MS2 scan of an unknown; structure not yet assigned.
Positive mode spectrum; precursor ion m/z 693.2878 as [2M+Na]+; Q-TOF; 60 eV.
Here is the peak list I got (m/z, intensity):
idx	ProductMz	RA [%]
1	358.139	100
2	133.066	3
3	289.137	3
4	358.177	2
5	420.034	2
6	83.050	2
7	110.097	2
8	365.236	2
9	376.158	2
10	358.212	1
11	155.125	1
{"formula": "C17H17N7O", "smiles": "Cc1cc(C)cc(-n2ncc3c(=O)n(Cc4cnn(C)n4)cnc32)c1"}
